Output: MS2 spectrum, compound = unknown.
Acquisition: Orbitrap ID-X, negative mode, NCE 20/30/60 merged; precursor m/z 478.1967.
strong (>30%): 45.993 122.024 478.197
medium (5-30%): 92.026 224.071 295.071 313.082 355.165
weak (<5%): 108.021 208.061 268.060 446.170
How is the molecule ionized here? [M-H]-
Molecular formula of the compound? C26H29N3O6
Q: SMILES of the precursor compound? COC(=O)C1=C(C)NC(C)=C(C(=O)OCCN(C)Cc2ccccc2)C1c1cccc([N+](=O)[O-])c1
Name: Nicardipine
